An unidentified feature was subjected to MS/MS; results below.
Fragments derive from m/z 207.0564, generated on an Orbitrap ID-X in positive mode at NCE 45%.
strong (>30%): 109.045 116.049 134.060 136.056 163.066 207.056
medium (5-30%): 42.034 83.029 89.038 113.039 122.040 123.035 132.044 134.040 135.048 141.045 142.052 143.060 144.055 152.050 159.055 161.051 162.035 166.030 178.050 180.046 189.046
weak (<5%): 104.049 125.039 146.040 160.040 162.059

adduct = [M+H]+
neutral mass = 206.0492
precursor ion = C10H8FN2O2+
fragments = 163.066 C9H8FN2+; 142.052 C9H6N2+; 109.045 C7H6F+
neutral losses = CO2 (carbon dioxide) to 163.066
diagnostic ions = 109.045 = fluorobenzyl
formula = C10H7FN2O2
rdbe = 8
groups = carboxylic acid, benzene ring, pyrazole, aryl fluoride
smiles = O=C(O)c1ccc(-n2cccn2)c(F)c1
name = 3-fluoro-4-(1H-pyrazol-1-yl)benzoic acid
